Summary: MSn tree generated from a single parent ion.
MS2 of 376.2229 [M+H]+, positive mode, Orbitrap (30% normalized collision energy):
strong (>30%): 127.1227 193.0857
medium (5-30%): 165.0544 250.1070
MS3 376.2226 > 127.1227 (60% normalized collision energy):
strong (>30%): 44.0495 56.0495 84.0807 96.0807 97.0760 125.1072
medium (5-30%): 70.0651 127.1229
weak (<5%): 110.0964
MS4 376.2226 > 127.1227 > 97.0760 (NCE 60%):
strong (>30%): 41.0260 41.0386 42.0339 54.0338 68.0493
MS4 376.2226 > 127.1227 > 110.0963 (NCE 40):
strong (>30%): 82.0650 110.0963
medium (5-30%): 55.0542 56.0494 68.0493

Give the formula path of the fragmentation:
C20H30N3O4+ -(C13H15NO4)-> C7H15N2+ -(C2H6)-> C5H9N2+
C20H30N3O4+ -(C13H15NO4)-> C7H15N2+ -(H3N)-> C7H12N+
Molecular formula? C20H29N3O4
Any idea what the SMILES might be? CCOc1ccc(C(=O)NCC(=O)N2CCN3CCCC3C2)cc1OCC
